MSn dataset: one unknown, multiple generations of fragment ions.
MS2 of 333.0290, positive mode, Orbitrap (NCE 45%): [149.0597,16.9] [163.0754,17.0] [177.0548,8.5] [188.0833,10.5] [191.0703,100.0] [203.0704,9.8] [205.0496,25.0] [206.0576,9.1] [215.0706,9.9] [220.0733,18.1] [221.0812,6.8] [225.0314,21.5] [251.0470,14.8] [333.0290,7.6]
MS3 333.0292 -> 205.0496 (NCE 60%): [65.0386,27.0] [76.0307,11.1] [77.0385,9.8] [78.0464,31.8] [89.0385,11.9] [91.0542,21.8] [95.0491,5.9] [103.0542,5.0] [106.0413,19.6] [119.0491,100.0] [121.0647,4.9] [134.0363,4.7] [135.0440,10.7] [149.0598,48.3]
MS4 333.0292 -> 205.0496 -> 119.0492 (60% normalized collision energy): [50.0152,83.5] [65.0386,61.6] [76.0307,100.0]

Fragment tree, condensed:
C14H15Cl2O5+ -(C3H6Cl2O)-> C11H9O4+
ADDUCT: [M+H]+
FORMULA: C14H14Cl2O5
CLASS: Phenylpropanoids and polyketides / Isocoumarins and derivatives
NP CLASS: Shikimates and Phenylpropanoids / Coumarins / Isocoumarins
NAME: 3-(3,3-dichloro-2-hydroxypropyl)-6,8-dimethoxyisochromen-1-one
SMILES: COc1cc(OC)c2c(=O)oc(CC(O)C(Cl)Cl)cc2c1
